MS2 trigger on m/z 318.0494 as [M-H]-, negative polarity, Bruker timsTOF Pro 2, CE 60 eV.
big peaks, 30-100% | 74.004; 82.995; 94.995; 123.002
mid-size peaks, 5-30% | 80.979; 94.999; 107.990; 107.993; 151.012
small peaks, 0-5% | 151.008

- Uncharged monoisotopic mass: 319.0562
- Possible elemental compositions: C13H13N5OS2 (+1.6 ppm), C17H12ClF2NO (-2.7 ppm), C7H15F2N5O3S2 (-5.5 ppm), C9H11ClFN7O3 (-9.1 ppm), C10H23ClNO2PS2 (-9.3 ppm); 76 CHNOPSFCl formulas within 10 ppm
- Give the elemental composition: C13H13N5OS2
- Substructures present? amide; thiophene
- Structure, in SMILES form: O=C(Cn1nnc(-c2cccs2)n1)NCCc1cccs1
